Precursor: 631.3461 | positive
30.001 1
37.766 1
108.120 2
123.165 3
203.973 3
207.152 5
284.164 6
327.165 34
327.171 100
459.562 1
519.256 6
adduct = [2M+Na]+
neutral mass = 304.1787
formula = C17H24N2O3
precursor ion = C34H48N4NaO6+
smiles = CC(NC(=O)CCOc1ccccc1)C(=O)NC1CCCC1
instrument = Bruker timsTOF Pro 2
collision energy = 60 eV
ccs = 276.0
